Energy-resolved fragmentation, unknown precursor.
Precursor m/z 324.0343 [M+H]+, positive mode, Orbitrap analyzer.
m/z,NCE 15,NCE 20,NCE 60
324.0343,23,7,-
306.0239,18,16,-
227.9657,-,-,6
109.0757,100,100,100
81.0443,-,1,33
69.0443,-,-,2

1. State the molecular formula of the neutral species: C13H14BrN3O2
2. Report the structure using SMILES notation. O=C(O)c1cc(Br)cc(NCCCn2cccn2)c1
